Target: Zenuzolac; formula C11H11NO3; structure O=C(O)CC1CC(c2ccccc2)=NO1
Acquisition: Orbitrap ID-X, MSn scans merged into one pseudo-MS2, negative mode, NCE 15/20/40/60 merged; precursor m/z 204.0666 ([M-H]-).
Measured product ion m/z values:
41.003 / 77 = C2HO-, 66.035 / 279 = C4H4N-, 82.030 / 26 = C4H4NO-, 102.035 / 29 = C7H4N-, 133.066 / 32, 140.050 / 29 = C10H6N-, 142.066 / 46 = C10H8N-, 160.077 / 999 = C10H10NO-, 204.067 / 27 = C11H10NO3-
